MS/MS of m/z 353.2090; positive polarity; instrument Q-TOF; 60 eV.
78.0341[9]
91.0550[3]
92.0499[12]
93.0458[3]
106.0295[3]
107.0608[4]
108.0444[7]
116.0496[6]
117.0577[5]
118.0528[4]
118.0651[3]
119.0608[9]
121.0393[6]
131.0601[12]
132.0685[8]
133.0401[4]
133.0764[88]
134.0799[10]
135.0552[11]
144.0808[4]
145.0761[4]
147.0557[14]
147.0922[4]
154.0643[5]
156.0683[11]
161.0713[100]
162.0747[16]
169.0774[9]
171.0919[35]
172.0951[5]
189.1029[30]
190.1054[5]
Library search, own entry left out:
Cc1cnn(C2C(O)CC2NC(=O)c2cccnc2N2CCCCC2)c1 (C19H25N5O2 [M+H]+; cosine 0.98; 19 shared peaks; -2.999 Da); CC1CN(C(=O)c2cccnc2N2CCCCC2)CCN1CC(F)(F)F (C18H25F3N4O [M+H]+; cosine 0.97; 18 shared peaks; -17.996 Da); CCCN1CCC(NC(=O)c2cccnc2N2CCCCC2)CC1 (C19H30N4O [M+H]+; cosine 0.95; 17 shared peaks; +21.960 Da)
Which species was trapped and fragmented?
[M+H]+
Exact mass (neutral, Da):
352.2012
Formulas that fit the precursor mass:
C16H33O6P (+0.7 ppm), C19H24N6O (+1.6 ppm), C16H25FN6O2 (-1.6 ppm), C23H28O3 (-6.0 ppm), C18H31F3OS (-8.7 ppm); 37 CHNOPSFCl formulas within 10 ppm
Formula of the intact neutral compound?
C19H24N6O
Calc. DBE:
11
Structure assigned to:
3-{4-[2-(piperidin-1-yl)pyridine-3-carbonyl]piperazin-1-yl}pyridazine
Give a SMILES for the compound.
O=C(c1cccnc1N1CCCCC1)N1CCN(c2cccnn2)CC1
